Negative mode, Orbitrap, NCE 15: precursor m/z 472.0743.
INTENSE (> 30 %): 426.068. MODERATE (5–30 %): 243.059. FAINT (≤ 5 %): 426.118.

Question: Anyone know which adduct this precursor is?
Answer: [M+HCOO]-
Question: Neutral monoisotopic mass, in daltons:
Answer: 427.0757
Question: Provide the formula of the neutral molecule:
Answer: C21H18ClN3O3S
Question: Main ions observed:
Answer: 426.068 C21H17ClN3O3S-
Question: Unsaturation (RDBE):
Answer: 14
Question: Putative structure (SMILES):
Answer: COc1ccc(-c2cn3c(CC(=O)Nc4ccc(OC)c(Cl)c4)csc3n2)cc1
